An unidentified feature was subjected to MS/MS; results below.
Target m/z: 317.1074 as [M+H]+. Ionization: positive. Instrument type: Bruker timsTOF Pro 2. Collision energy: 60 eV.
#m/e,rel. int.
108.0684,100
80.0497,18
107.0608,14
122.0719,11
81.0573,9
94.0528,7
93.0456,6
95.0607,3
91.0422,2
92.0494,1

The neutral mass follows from [M+H]+ as 317.1074 - 1.0073 = 316.1001 Da.
formula_candidates=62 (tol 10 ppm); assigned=C15H16N4O2S; error=+2.3 ppm; rdbe=10
Consistent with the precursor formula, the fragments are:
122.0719 C6H8N3+, loss of C9H9NO2S
108.0684 C6H8N2+, loss of C9H9N2O2S
107.0608 C6H7N2+, loss of C9H10N2O2S
94.0528 C5H6N2+, loss of C10H11N2O2S
80.0497 C5H6N+, loss of C10H11N3O2S
Substructures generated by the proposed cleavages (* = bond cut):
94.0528 *Nc1cccnc1*
80.0497 *c1cccnc1*
Annotation: c1ccnc(N(C)C)c1NS(=O)(=O)c1ccc(CC#N)cc1, C15H16N4O2S
